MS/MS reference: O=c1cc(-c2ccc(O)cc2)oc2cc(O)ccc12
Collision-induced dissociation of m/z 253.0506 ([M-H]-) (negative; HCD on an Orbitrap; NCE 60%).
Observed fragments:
strong (>30%): 117.0341 [C8H5O-]
medium (5-30%): 91.0185 [C6H3O-] 133.0291 [C8H5O2-]
weak (<5%): 41.0029 89.0392 93.0341 [C6H5O-] 132.0215 [C8H4O2-] 135.0083 153.0188 180.0574 208.0519 [C14H8O2-] 223.0393
